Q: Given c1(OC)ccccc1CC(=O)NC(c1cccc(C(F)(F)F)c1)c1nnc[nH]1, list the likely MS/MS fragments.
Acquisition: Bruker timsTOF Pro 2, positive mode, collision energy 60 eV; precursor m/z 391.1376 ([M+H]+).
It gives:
 m/z (Th)        RA     label
=============================
  226.060       100 C10H7F3N3+
   91.055        87
  206.053        77
  199.049        64
  121.066        32
  151.036        31
  157.064        16
  179.043        14
  174.053        13  C8H7F3N+
  152.034         9
   93.071         7
  172.038         6  C8H5F3N+
  225.051         5
  178.047         4
  165.039         4
  145.027         3   C9H5O2+
Collision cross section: 185.2
